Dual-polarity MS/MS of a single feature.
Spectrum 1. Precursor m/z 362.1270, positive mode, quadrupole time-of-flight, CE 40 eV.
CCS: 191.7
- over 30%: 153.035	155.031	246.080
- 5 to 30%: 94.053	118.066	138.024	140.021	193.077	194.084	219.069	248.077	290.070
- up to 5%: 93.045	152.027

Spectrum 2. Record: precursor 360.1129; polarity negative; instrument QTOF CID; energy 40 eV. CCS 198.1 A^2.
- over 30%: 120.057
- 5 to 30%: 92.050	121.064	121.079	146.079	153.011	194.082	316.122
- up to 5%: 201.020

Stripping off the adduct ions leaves 361.1197 from 362.1270 as [M+H]+; 361.1202 from 360.1129 as [M-H]-.
Suggest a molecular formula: C18H20ClN3O3
Major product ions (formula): from the [M+H]+ precursor, 290.070 C14H13ClN3O2+, 246.080 C13H13ClN3+, 138.024 C8H7Cl+, 118.066 C8H8N+, 94.053 C5H6N2+
Give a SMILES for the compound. CC1(C)COC(c2cccc(Cl)c2)CN1Cc1cnc(C(=O)O)cn1
